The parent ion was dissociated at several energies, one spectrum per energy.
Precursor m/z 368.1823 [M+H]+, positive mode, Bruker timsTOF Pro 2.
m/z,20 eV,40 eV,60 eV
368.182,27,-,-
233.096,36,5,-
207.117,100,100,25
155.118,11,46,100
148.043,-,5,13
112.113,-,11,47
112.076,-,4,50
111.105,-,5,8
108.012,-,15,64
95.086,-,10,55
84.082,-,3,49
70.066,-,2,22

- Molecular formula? C15H27F2N3O3S
- Canonical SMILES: CS(=O)(=O)NCCC1CCCCN1C(=O)NC1CCC(F)(F)CC1
- Best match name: N-(4,4-difluorocyclohexyl)-2-(2-methanesulfonamidoethyl)piperidine-1-carboxamide
